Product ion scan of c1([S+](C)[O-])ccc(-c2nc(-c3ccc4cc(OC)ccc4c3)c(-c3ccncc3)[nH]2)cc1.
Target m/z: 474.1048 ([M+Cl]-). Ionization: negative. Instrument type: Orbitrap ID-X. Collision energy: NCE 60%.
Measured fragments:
376.1074; 29 / 380.0856; 3 C23H14N3OS- / 391.1310; 4 / 408.0793; 100 / 423.1028; 11 C25H17N3O2S-
